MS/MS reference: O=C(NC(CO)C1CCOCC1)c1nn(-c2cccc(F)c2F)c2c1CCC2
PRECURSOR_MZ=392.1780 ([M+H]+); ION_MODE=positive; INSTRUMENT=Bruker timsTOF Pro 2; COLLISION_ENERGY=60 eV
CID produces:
	{247.0686, 100} (C13H9F2N2O+)
	{245.0529, 5} (C13H7F2N2O+)
	{219.0731, 10} (C12H9F2N2+)
	{203.0546, 5} (C12H7F2N+)
	{191.0427, 8} (C10H5F2N2+)
	{179.0500, 5}
	{153.0389, 50}
	{140.0311, 7}
